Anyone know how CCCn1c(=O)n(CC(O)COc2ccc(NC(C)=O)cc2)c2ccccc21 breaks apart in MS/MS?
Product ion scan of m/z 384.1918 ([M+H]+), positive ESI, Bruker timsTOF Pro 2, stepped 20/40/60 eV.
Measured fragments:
119.062 24 C7H7N2+
120.081 14 C8H10N+
147.056 29 C8H7N2O+
148.076 15 C9H10NO+
173.072 11 C10H9N2O+
189.103 87 C11H13N2O+
190.094 20
215.119 13 C13H15N2O+
233.129 83 C13H17N2O2+
342.182 28 C19H24N3O3+
366.182 10 C21H24N3O3+
384.192 100 C21H26N3O4+
CCS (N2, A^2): 184.1
